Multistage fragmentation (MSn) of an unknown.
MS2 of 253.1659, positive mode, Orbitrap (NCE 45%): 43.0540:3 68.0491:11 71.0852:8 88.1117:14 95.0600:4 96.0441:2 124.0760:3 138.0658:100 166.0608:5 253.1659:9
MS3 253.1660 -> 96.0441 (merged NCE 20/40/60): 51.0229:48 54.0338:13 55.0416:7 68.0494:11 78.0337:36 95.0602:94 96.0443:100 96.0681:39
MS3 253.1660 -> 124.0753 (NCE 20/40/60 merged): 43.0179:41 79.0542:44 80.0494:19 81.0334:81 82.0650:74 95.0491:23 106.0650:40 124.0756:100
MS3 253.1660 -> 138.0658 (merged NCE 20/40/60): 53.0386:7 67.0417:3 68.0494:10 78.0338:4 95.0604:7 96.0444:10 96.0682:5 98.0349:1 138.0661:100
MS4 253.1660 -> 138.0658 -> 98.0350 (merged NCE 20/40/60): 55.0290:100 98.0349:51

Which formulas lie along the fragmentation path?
C12H21N4O2+ -(C7H15N3O)-> C5H6NO+
C12H21N4O2+ -(C5H11N3O)-> C7H10NO+
C12H21N4O2+ -(C6H13NO)-> C6H8N3O+ -(C3H4)-> C3H4N3O+
Precursor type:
[M+H]+
State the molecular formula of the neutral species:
C12H20N4O2
Enter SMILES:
C(C)(C)CCNC(=O)C1CCn2c(n[nH]c2=O)C1
